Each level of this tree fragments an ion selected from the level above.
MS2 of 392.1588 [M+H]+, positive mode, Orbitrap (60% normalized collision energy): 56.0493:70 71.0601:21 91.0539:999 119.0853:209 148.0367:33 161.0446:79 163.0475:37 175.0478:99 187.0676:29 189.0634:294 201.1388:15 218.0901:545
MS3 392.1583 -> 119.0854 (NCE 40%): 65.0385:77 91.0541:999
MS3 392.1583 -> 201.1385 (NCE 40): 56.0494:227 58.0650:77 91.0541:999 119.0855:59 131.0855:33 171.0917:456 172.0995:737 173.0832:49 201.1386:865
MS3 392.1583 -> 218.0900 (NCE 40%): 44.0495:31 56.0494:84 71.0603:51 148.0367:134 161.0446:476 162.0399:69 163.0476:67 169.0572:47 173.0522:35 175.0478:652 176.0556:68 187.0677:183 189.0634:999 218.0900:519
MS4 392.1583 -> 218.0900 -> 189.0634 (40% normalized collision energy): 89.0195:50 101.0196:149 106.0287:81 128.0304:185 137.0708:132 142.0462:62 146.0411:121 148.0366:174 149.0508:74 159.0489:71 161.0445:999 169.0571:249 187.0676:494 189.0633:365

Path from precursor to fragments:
C20H21F3N3O2+ -(C11H10F3N3O2)-> C9H11+
C20H21F3N3O2+ -(C7H4F3NO2)-> C13H17N2+
C20H21F3N3O2+ -(C11H10O2)-> C9H11F3N3+ -(CH3N)-> C8H8F3N2+
Molecular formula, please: C20H20F3N3O2. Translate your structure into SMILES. CCC(C(=O)N1CCN(c2ccnc(C(F)(F)F)c2)C(=O)C1)c1ccccc1.
